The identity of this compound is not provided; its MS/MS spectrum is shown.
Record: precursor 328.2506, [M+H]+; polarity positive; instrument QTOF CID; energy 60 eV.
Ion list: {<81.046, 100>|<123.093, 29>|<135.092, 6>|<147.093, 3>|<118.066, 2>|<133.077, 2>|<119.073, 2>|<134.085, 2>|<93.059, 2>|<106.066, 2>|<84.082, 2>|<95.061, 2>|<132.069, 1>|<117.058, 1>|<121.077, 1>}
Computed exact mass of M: 327.2423. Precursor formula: C19H30N5+. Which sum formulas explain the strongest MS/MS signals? 135.092 C8H11N2+, 123.093 C7H11N2+, 81.046 C4H5N2+. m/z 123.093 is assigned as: C7H11N2+. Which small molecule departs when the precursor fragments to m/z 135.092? C11H19N3. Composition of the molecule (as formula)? C19H29N5. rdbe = 8. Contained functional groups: tertiary amine; aniline nitrogen; benzene ring; piperazine; pyrazole. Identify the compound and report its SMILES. CCCn1cc(CNc2cccc(N3CCN(CC)CC3)c2)cn1.
